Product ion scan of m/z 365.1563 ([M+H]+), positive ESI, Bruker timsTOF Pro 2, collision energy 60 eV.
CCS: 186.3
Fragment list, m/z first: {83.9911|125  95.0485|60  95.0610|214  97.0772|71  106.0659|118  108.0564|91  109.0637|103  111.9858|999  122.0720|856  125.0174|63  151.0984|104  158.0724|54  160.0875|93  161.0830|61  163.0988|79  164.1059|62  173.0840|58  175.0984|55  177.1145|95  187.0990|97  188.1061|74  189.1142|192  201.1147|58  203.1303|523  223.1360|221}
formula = C16H21FN6OS
smiles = CN(CC1CC(F)CN1c1ccnc(N(C)C)n1)C(=O)c1cscn1
